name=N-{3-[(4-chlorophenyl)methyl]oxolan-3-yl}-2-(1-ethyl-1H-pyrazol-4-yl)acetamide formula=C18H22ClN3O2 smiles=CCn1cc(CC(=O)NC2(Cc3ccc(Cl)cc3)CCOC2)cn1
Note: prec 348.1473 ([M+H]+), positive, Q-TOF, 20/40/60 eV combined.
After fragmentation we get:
mz,intensity
81.0452,26
89.0392,5
99.0000,3
109.0764,71
125.0156,100
129.0702,2
130.0778,2
136.0875,3
137.0712,21
141.0701,4
142.0779,7
154.0978,24
177.0470,14
195.0575,4
212.0840,9
348.1477,92
Ion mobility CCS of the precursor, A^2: 178.3
